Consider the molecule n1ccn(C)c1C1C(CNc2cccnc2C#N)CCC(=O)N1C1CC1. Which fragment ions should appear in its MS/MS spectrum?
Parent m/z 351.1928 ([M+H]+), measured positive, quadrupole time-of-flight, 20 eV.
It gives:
83.0606 ... 2 "C4H7N2+"
163.0873 ... 35 "C9H11N2O+"
175.0883 ... 3 "C10H11N2O+"
220.1452 ... 100 "C12H18N3O+"
232.1447 ... 13 "C13H18N3O+"
294.1357 ... 31 "C16H16N5O+"
351.1931 ... 52 "C19H23N6O+"
Collision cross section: 180.5
